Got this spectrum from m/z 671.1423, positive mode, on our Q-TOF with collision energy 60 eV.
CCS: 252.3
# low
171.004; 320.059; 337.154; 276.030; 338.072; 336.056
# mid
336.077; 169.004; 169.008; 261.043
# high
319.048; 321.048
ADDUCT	[2M+H]+
NEUTRAL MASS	335.0673
FORMULA	C15H14ClN3O4
PRECURSOR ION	C30H29Cl2N6O8+
SMILES	COc1cc(Cl)cc(C(=O)Nc2cnc(OC)c(C(N)=O)c2)c1
NAME	5-(3-chloro-5-methoxybenzamido)-2-methoxypyridine-3-carboxamide
